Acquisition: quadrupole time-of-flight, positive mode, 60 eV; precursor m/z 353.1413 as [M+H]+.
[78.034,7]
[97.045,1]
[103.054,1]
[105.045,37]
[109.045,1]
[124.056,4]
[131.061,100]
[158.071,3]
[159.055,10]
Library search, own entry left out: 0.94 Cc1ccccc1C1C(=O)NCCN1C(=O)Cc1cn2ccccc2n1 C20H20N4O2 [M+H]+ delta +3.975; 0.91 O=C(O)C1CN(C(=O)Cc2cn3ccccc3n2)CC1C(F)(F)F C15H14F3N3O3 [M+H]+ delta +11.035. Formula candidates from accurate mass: C19H17FN4O2 (+1.3 ppm), C16H18F2N4O3 (-1.9 ppm), C22H16N4O (+4.6 ppm), C14H26ClN2O4P (+6.1 ppm), C13H25ClF4N2S (-6.5 ppm); 81 CHNOPSFCl formulas within 10 ppm. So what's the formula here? C19H17FN4O2. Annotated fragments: 159.055 C9H7N2O+; 131.061 C8H7N2+; 124.056 C7H7FN+. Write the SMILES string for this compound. O=C1NCCN(C(=O)Cc2cn3ccccc3n2)C1c1ccccc1F.
